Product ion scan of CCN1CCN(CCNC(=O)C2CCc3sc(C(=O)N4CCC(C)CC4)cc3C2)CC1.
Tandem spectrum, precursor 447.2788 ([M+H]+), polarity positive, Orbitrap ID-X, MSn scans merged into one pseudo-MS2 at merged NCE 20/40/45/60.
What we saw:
S over 30%: m/z 447.2785 [C24H39N4O2S+] / 234.0583 [C12H12NO2S+] / 115.1229 [C6H15N2+] / 55.0541 [C4H7+] / 44.0495 [C2H6N+] / 97.0759 [C5H9N2+]
M 5 to 30%: m/z 112.0993 [C6H12N2+] / 126.0910 [C7H12NO+]
